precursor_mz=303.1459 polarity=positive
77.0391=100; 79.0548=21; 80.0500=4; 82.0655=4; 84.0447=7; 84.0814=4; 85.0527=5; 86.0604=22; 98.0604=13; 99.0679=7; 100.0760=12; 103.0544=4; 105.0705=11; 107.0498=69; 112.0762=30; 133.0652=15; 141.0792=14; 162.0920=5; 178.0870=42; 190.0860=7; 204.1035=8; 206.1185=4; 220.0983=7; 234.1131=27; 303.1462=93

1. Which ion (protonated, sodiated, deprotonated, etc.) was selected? [M+H]+
2. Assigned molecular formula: C15H18N4O3
3. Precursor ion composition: C15H19N4O3+
4. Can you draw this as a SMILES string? O=C(COc1ccccc1)N1CCOC(Cn2ccnn2)C1
5. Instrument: Bruker timsTOF Pro 2
6. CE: 20/40/60 eV combined
7. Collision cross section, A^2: 162.8
